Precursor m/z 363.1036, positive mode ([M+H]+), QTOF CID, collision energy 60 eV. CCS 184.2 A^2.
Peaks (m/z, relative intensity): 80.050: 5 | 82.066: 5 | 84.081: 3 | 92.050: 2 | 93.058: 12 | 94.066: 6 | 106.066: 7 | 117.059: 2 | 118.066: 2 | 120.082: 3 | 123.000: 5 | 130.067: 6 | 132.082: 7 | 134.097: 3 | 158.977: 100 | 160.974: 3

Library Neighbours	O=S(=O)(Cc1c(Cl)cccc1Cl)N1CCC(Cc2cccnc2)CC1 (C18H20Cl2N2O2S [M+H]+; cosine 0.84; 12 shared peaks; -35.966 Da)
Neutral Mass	362.0953
Formula	C19H20Cl2N2O
Precursor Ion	C19H21Cl2N2O+
Groups	amide, benzene ring, pyridine, piperidine, aryl chloride
Smiles	O=C(Cc1c(Cl)cccc1Cl)N1CCC(Cc2ccncc2)CC1
